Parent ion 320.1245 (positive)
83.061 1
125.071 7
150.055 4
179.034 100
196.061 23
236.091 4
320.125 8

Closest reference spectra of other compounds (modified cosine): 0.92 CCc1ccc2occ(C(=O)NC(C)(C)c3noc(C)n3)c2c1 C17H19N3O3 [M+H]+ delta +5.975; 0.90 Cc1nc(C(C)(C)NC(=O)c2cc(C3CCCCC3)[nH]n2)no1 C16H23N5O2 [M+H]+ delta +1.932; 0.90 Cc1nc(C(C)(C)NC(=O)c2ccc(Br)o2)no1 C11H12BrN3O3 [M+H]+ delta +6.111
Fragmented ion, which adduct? [M+H]+
Formulas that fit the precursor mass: C15H17N3O5 (+1.3 ppm), C13H22FN3OS2 (-5.0 ppm), C8H17F4N7S (-9.4 ppm); 49 CHNOPSFCl formulas within 10 ppm
Write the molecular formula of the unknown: C15H17N3O5
Mass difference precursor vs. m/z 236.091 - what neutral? C3H4N2O
Total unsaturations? 9
Give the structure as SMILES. C(Oc1cccc(C(=O)NC(C)(C)c2noc(C)n2)c1)C(=O)O
Instrument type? Bruker timsTOF Pro 2
CE: 20 eV
Collision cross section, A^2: 175.9
